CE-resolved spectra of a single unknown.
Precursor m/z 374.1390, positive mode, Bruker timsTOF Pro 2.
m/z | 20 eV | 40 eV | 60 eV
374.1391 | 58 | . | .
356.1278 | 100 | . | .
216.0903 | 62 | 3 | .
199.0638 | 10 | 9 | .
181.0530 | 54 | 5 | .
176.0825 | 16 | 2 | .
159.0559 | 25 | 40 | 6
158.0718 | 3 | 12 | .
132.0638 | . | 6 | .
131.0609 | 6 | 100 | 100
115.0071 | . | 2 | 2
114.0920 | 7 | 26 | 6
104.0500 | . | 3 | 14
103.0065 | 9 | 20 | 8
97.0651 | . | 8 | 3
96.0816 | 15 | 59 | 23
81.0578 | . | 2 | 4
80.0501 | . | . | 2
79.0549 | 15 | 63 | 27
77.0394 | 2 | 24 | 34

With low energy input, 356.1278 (C18H19ClN5O+) is the prominent product ion; with high energy input, 131.0609 (C8H7N2+) is.
ADDUCT	[M+H]+
FRAGMENTS	356.1278 C18H19ClN5O+; 216.0903 C9H15ClN3O+; 181.0530 C9H10ClN2+; 176.0825 C9H10N3O+; 159.0559 C9H7N2O+; 158.0718 C9H8N3+; 131.0609 C8H7N2+; 114.0920 C6H12NO+
FORMULA	C18H20ClN5O2
SMILES	C1(O)CC(Cn2cc(Cl)cn2)CC1NC(=O)Cc1n[nH]c2ccccc12
